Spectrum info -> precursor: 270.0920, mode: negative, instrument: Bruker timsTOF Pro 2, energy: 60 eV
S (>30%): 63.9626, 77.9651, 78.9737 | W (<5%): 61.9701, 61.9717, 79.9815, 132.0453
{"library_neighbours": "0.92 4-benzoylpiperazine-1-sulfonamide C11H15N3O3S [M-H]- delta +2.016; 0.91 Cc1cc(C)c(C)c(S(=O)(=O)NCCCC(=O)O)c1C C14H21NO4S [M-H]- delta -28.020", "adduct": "[M-H]-", "candidate_formulas": "C11H17N3O3S (+0.8 ppm), C12H10FN7 (+4.1 ppm), C11H17F4NS (-9.2 ppm); 28 CHNOPSFCl formulas within 10 ppm", "formula": "C11H17N3O3S", "name": "4-(3-methoxyphenyl)piperazine-1-sulfonamide", "smiles": "COc1cccc(N2CCN(S(N)(=O)=O)CC2)c1"}
